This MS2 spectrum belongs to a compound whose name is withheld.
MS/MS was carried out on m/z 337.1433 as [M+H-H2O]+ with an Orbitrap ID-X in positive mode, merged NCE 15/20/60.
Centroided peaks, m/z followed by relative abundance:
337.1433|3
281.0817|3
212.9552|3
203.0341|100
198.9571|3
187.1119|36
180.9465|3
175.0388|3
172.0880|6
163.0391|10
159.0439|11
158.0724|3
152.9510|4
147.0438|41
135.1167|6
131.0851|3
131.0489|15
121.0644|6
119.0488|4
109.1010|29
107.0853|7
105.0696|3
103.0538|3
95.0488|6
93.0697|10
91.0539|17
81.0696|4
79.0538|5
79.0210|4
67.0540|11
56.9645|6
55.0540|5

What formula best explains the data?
C21H22O5
Can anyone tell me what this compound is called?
Notopterol
Compound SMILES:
CC(C)=CC(O)CC(C)=CCOc1c2ccoc2cc2oc(=O)ccc12
Family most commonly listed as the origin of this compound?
Apiaceae
